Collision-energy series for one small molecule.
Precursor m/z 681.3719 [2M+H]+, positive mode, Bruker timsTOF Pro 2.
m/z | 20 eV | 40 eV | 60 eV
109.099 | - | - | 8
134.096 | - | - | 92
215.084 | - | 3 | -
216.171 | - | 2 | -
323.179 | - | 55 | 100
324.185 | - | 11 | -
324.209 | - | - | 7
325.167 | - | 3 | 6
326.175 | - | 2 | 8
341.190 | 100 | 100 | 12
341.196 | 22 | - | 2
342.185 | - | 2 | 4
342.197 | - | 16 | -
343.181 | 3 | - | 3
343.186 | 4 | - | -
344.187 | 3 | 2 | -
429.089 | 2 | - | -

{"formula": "C17H28N2O3S", "smiles": "c1(CNC(C)C2(O)CCCCC2)ccc(S(=O)(=O)N(C)C)cc1"}
